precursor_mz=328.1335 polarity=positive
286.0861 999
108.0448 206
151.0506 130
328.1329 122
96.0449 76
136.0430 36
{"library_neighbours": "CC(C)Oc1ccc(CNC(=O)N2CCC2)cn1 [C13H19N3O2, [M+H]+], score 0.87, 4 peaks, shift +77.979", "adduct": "[M+H]+", "formula": "C14H21N3O4S", "name": "1,1-dioxo-N-{[6-(propan-2-yloxy)pyridin-3-yl]methyl}-1lambda6-thiomorpholine-4-carboxamide", "smiles": "CC(C)Oc1ccc(CNC(=O)N2CCS(=O)(=O)CC2)cn1", "instrument": "Bruker timsTOF Pro 2", "collision_energy": "20 eV"}
